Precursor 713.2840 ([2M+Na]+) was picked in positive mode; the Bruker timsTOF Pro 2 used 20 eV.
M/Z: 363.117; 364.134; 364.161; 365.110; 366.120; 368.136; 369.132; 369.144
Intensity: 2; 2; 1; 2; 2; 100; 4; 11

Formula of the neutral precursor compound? C21H19N3O2
